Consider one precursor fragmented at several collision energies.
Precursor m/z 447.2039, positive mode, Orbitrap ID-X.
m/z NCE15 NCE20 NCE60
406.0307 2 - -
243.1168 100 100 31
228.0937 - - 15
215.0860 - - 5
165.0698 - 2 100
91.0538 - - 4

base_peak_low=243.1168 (C19H15+); base_peak_high=165.0698 (C13H9+)
Adduct	[M+H]+
Formula	C28H25F3N2
Smiles	Cc1nc(CC2(C(F)(F)F)CC2)cn1C(c1ccccc1)(c1ccccc1)c1ccccc1
